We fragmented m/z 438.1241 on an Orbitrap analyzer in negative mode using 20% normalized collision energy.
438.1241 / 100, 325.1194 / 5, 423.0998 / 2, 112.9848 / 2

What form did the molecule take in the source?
[M-H]-
Candidate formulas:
C21H21N5O4S (-0.1 ppm), C13H29Cl2FN5O4P (-1.0 ppm), C16H28Cl2N5O3P (+1.6 ppm); 117 CHNOPSFCl formulas within 5 ppm
From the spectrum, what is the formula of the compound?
C21H21N5O4S
Groups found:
amide; methoxy; benzene ring
Connectivity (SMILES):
c1(C)nnc2sc(-c3ccc(NC(=O)c4cc(OC)c(OC)c(OC)c4)c(C)c3)nn12
